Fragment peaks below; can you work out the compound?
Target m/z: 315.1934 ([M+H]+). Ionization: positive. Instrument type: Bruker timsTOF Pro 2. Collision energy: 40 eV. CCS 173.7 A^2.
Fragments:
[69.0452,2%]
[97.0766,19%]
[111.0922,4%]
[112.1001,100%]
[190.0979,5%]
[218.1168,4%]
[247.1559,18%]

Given [M+H]+, one obtains M = 315.1934 - 1.0073 = 314.1861 Da.
Mass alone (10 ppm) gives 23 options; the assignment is C16H22N6O, error +2.0 ppm, RDBE 9.
Main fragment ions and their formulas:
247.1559 C13H19N4O+, loss of C3H4N2
190.0979 C10H12N3O+, loss of C6H11N3
112.1001 C6H12N2+, loss of C10H11N4O
111.0922 C6H11N2+, loss of C10H12N4O
97.0766 C5H9N2+, loss of C11H14N4O
Fragment-to-structure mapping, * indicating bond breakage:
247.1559 *C1CN(C(=O)c2cc(C)nc(C)n2)CCN1CC
190.0979 *CCN(C*)C(=O)c1cc(C)nc(C)n1
112.1001 *C1CN(*)CCN1CC
111.0922 *C1CN(*)CCN1CC
Hit: 4-[4-ethyl-3-(1H-imidazol-2-yl)piperazine-1-carbonyl]-2,6-dimethylpyrimidine, C16H22N6O, CCN1CCN(C(=O)c2cc(C)nc(C)n2)CC1c1ncc[nH]1
